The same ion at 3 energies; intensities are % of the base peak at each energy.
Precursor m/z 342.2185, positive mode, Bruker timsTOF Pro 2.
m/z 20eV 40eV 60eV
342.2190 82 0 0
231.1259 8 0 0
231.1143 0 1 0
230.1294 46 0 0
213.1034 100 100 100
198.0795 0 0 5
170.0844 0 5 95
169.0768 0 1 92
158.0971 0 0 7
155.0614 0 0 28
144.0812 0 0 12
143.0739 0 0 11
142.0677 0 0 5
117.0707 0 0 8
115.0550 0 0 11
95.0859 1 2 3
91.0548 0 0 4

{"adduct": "[M+H]+", "fragments": "230.1294 C13H16N3O+; 213.1034 C13H13N2O+; 170.0844 C11H10N2+; 169.0768 C11H9N2+", "formula": "C20H27N3O2", "smiles": "Cc1cc(C)cc(-n2nc(C(=O)NC3CCC(CO)CC3)cc2C)c1", "name": "1-(3,5-dimethylphenyl)-5-methyl-N-[(1r,4r)-4-(hydroxymethyl)cyclohexyl]-1H-pyrazole-3-carboxamide"}
